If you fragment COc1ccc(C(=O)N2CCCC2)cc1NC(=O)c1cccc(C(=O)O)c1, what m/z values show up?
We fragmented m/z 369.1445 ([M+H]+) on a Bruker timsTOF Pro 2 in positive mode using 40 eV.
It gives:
# LOW ABUNDANCE [<5%]
98.0604 [C5H8NO+]; 198.0558 [C12H8NO2+]; 211.0642 [C13H9NO2+]; 236.0715 [C15H10NO2+]; 238.0505 [C14H8NO3+]; 239.0583; 254.0813 [C15H12NO3+]; 255.0540; 270.0760 [C15H12NO4+]; 351.1345 [C20H19N2O4+]
# LESS ABUNDANT [5-30%]
121.0289 [C7H5O2+]
# ABUNDANT [>30%]
149.0242 [C8H5O3+]; 282.0773 [C16H12NO4+]; 298.0722 [C16H12NO5+]
Collision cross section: 195.2
